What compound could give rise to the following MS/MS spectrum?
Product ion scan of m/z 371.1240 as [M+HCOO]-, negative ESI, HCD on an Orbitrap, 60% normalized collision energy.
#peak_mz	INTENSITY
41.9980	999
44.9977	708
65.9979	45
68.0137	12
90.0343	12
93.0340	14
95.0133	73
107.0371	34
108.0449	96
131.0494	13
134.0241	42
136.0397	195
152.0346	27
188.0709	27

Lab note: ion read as [M+HCOO]-, so M = 371.1240 - 44.9982 = 326.1258 Da.
Within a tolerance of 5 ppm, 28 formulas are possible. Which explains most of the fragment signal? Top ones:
C13H19ClN6O2 0.0 ppm, 100%
C12H19N6O3P +0.5 ppm, 100%
C11H15FN8O3 +2.1 ppm, 100%
C18H18N2O4 -2.6 ppm, 100%
C9H17F3N8S +2.8 ppm, 100%
Rather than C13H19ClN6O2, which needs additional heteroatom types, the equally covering C18H18N2O4 is selected (-2.6 ppm, RDBE 11).
Main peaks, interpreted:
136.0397 C7H6NO2-, loss of C12H13NO4
134.0241 C7H4NO2-, loss of C12H15NO4
108.0449 C6H6NO-, loss of C13H13NO5
95.0133 C5H3O2-, loss of C14H16N2O4
65.9979 C3NO-, loss of C16H19NO5
44.9977 CHO2-, loss of C18H18N2O4
41.9980 CNO-, loss of C18H19NO5; cyanate
Proposed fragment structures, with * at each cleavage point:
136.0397 *Nc1ccc2c(c1)OCO2
134.0241 *Nc1ccc2c(c1)OCO2
Answer: C18H18N2O4, O=C(NCC1(O)CCc2ccccc21)Nc1ccc2c(c1)OCO2
